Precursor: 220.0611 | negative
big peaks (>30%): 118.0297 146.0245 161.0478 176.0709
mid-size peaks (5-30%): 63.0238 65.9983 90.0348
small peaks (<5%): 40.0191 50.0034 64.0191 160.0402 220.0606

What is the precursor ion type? [M-H]-
Monoisotopic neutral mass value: 221.0688
Composition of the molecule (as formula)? C11H11NO4
Product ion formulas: 176.0709 C10H10NO2-, 161.0478 C9H7NO2-, 160.0402 C9H6NO2-, 146.0245 C8H4NO2-
Which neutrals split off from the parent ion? CO2 (carbon dioxide) to 176.0709
Inferred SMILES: c1(C(=O)O)cc2cc(OC)c(OC)cc2[nH]1
Common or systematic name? 5,6-dimethoxy-1H-indole-2-carboxylic acid
Instrument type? Orbitrap ID-X, MSn scans merged into one pseudo-MS2
Collision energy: stepped or merged NCE 20/30/40/60
